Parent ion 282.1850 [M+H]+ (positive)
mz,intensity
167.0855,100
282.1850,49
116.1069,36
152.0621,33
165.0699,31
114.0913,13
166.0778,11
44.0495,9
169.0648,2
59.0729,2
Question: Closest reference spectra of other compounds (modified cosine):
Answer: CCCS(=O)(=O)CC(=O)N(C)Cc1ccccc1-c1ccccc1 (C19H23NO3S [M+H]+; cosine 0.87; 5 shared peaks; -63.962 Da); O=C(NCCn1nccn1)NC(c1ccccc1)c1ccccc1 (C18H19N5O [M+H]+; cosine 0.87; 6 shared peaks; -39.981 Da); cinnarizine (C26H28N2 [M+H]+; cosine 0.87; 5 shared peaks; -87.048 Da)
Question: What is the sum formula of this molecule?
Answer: C19H23NO
Question: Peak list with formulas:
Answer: 167.0855 C13H11+, 166.0778 C13H10+, 165.0699 C13H9+, 116.1069 C6H14NO+, 114.0913 C6H12NO+
Question: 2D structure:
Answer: CN1CCC(OC(c2ccccc2)c2ccccc2)CC1
Question: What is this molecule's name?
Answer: diphenylpyraline
Question: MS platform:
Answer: Orbitrap ID-X
Question: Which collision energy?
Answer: merged NCE 20/45/60
